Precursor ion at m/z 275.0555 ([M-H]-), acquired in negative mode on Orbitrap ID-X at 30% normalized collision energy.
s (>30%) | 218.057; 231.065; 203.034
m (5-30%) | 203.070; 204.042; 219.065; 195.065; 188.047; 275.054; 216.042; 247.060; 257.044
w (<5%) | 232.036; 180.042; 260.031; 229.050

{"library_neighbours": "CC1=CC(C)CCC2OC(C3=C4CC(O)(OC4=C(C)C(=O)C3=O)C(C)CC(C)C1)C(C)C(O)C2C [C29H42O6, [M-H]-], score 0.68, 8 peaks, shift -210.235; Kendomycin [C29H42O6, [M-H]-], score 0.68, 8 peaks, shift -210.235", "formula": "C14H12O6", "class": "Benzofurans / Benzofuranones", "smiles": "COc1cc(O)c2c(c1)C1(OC2=O)C(C)=CC(=O)C1O", "name": "Talaroflavone", "main_genus": "Alternaria"}
